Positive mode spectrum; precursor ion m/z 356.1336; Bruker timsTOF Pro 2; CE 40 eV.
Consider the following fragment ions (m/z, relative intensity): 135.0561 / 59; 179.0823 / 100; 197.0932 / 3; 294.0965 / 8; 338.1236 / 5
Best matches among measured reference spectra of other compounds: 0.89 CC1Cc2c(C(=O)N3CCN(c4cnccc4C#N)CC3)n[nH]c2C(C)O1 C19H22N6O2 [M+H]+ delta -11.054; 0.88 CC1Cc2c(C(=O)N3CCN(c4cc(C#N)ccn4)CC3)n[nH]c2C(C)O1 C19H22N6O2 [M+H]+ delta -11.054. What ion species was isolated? [M+H]+. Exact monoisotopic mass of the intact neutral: 355.1256. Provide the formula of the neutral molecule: C15H16F3N5O2. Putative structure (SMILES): CC1Cc2c(C(=O)NCc3nccc(C(F)(F)F)n3)n[nH]c2C(C)O1.
